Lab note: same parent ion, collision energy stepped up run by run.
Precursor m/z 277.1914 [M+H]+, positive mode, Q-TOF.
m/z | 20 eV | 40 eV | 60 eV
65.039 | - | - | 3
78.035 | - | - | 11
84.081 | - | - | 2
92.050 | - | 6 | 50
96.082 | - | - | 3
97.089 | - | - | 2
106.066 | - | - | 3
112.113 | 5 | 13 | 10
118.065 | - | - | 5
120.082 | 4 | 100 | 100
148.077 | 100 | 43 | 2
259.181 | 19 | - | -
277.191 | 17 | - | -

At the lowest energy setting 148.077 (C9H10NO+) is the base peak; at the highest, 120.082 (C8H10N+) is.
Q: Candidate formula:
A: C16H24N2O2
Q: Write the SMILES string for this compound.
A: C1CCC(C(C)(C)O)N1C(=O)CCCc1ccccn1
